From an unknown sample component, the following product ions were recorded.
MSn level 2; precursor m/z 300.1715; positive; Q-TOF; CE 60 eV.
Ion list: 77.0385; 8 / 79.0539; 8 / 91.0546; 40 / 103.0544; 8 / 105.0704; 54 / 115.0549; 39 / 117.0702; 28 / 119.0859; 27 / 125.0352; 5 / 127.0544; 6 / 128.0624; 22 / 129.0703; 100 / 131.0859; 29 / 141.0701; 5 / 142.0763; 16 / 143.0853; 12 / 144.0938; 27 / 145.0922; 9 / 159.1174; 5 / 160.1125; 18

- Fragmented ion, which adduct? [M+H]+
- Give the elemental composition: C17H21N3O2
- Annotated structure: Cc1cc(NC(=O)N2CCc3c(cccc3C(C)C)C2)no1
- Compound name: N-(5-methyl-1,2-oxazol-3-yl)-5-(propan-2-yl)-1,2,3,4-tetrahydroisoquinoline-2-carboxamide
